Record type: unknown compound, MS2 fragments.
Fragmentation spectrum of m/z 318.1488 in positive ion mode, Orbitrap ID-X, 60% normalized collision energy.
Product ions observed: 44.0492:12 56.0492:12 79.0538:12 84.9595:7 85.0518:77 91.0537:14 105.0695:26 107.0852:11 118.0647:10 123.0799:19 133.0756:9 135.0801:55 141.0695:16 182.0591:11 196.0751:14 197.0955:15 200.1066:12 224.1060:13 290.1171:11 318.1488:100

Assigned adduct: [M+H]+. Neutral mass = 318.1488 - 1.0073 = 317.1415 Da.
Formula: C18H20FNO3, -3.8 ppm, RDBE 9 (one of 21 candidates at 5 ppm).
MS2 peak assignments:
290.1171 C16H17FNO3+, loss of ethylene (C2H4)
135.0801 C9H11O+, loss of C9H10FNO2
123.0799 C8H11O+, loss of C10H10FNO2
105.0695 C8H9+, loss of C10H12FNO3
91.0537 C7H7+, loss of C11H14FNO3
85.0518 C4H7NO+, loss of C14H14FO2
79.0538 C6H7+, loss of C12H14FNO3
56.0492 C3H6N+, loss of C15H15FO3
44.0492 C2H6N+, loss of C16H15FO3
Output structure O=C(COc1cc(C)cc(C)c1)NCCOc1ccc(F)cc1, formula C18H20FNO3.
